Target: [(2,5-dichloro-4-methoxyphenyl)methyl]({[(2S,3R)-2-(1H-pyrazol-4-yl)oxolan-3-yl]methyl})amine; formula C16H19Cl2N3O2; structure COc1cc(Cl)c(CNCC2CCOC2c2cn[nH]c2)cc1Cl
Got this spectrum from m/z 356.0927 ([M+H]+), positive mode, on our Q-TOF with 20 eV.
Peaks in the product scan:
**Strong** 188.988,218.014
**Medium** 139.087
**Weak** 327.067,356.094
CCS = 182.7
